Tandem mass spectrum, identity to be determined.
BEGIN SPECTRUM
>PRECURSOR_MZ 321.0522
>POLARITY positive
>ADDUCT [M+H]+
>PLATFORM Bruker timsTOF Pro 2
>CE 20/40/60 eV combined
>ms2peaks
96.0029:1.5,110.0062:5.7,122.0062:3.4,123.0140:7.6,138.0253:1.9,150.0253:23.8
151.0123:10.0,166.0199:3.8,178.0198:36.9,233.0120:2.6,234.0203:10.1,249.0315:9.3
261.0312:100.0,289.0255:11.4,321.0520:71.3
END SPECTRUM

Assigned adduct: [M+H]+. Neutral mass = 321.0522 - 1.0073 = 320.0449 Da.
Elemental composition C12H11F3N2O3S (+2.1 ppm, RDBE 7), picked from 95 formulas within 10 ppm.
Sub-formulas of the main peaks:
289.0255 C11H8F3N2O2S+, loss of methanol (CH4O)
261.0312 C10H8F3N2OS+, loss of C2H4O2
249.0315 C9H8F3N2OS+, loss of C3H4O2
234.0203 C9H7F3NOS+, loss of C3H5NO2
178.0198 C8H6N2OS+, loss of C4H6F3O2
166.0199 C7H6N2OS+, loss of C5H6F3O2
123.0140 C6H5NS+, loss of C6H7F3NO3
122.0062 C6H4NS+, loss of C6H8F3NO3
Bond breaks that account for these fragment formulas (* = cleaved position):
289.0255 *CC(=O)Nc1nc2ccc(OCC(F)(F)F)cc2s1
249.0315 *Nc1nc2ccc(OCC(F)(F)F)cc2s1
234.0203 *c1nc2ccc(OCC(F)(F)F)cc2s1
178.0198 *COc1ccc2nc(N*)sc2c1
Final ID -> COCC(=O)Nc1nc2ccc(OCC(F)(F)F)cc2s1 | C12H11F3N2O3S
